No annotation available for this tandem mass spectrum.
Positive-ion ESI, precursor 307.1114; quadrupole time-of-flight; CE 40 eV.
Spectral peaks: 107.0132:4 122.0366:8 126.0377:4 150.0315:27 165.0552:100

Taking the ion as [M+H]+, the neutral mass is 307.1114 - 1.0073 = 306.1041 Da.
Candidate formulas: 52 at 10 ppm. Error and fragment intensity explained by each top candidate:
C15H18N2O3S +1.0 ppm, 100%
C8H18N8OS2 -1.2 ppm, 100%
C10H13F3N6O2 -3.5 ppm, 100%
C12H16F2N2O5 +4.6 ppm, 100%
Fragments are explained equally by C15H18N2O3S and C8H18N8OS2; identified formula C15H18N2O3S (+1.0 ppm, RDBE 8).
Assign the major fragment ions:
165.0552 C9H9O3+, loss of C6H10N2S
150.0315 C8H6O3+, loss of C7H13N2S
126.0377 C6H8NS+, loss of C9H11NO3
122.0366 C7H6O2+, loss of C8H13N2OS
Cleavage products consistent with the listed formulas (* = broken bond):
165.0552 *C(=O)c1c(OC)cccc1OC
126.0377 *C(C)c1csc(C)n1
Record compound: 2,6-dimethoxy-N-[1-(2-methyl-1,3-thiazol-4-yl)ethyl]benzamide [C15H18N2O3S] COc1cccc(OC)c1C(=O)NC(C)c1csc(C)n1
